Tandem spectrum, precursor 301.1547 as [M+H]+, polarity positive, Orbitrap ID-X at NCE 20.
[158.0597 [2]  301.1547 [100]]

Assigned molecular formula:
C17H20N2O3
The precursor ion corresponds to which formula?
C17H21N2O3+
In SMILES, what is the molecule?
COCC1(O)CCN(C(=O)c2cccc3cnccc23)CC1
